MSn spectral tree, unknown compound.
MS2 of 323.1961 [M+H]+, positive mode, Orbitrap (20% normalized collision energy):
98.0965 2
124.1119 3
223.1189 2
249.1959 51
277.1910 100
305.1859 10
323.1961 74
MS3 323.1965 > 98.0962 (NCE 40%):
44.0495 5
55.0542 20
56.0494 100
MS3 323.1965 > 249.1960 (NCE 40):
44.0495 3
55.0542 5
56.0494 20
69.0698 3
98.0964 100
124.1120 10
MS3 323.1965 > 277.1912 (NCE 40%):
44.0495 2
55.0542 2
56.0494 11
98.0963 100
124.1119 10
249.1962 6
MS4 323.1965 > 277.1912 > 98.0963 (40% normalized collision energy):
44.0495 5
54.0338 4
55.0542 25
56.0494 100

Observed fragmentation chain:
C17H27N2O4+ -(C11H15NO4)-> C6H12N+
C17H27N2O4+ -(C2H2O3)-> C15H25N2O+
C17H27N2O4+ -(CH2O2)-> C16H25N2O2+ -(C10H13NO2)-> C6H12N+
Question: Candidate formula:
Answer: C17H26N2O4
Question: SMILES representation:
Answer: CCCC(C(=O)O)N1C(=O)C2CC3CCCCC3N2C(=O)C1C
Question: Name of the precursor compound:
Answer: Perindoprilat Lactam A
